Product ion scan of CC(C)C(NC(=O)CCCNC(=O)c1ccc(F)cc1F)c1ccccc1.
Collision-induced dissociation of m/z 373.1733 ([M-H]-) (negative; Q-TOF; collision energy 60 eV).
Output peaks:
{"mz": [73.009,93.015,113.021], "abundance": [12,100,31], "label": ["","C6H2F-","C6H3F2-"]}
CCS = 189.8
